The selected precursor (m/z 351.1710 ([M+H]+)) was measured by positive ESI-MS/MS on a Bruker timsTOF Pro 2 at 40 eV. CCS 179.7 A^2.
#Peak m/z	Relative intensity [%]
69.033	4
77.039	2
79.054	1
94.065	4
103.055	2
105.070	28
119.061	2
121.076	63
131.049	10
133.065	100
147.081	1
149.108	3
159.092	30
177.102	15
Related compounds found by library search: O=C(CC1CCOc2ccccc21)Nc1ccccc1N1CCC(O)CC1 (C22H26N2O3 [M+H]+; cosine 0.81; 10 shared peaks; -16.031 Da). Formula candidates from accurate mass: C21H22N2O3 (+1.9 ppm), C15H27ClN2O5 (+8.2 ppm), C8H22ClF3N10 (-9.2 ppm); 55 CHNOPSFCl formulas within 10 ppm. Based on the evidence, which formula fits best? C21H22N2O3. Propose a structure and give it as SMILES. CC1CN(C(=O)CC2CCOc3ccccc32)c2ccccc2NC1=O.
